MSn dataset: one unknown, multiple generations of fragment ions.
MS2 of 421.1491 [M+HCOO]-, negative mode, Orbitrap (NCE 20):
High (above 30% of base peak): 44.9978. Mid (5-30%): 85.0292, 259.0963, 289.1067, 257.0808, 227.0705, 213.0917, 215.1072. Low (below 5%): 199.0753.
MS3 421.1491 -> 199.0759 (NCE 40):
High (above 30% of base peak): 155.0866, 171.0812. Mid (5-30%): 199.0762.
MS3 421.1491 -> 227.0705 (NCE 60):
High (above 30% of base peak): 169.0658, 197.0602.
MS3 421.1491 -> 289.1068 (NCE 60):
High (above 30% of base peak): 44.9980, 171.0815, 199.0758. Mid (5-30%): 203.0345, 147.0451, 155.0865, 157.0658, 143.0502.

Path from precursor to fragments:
C21H25O9- -(C8H14O7)-> C13H11O2-
C21H25O9- -(C7H14O6)-> C14H11O3-
C21H25O9- -(C5H8O4)-> C16H17O5-
Formula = C20H24O7
Smiles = C=C(C)C(=O)OC1C(C=O)=CCCC(CO)=CC2OC(=O)C(=C)C2C1OC
